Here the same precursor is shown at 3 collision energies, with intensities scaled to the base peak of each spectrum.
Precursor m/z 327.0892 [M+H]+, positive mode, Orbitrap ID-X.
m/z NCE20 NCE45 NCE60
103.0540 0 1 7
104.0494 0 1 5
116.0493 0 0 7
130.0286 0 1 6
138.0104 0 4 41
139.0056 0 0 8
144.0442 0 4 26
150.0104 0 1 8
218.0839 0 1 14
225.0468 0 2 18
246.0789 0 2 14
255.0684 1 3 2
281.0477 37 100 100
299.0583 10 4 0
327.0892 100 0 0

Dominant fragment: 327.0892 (C18H16ClN2O2+) at low energy, 281.0477 (C16H10ClN2O+) at high energy.
FORMULA: C18H15ClN2O2
SMILES: C(C)OC(=O)c1cn(-c2ccc(Cl)cc2)nc1-c1ccccc1
